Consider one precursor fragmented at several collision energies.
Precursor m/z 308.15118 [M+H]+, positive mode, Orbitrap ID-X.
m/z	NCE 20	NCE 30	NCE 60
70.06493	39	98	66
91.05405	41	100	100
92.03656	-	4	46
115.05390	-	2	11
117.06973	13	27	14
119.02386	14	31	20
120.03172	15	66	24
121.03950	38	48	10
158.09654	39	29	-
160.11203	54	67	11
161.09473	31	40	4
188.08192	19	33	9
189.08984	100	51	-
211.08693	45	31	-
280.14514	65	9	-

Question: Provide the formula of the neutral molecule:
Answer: C17H17N5O
Question: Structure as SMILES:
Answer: c1ccc(CC2CCCN2C(=O)c2ccc3nnnn3c2)cc1
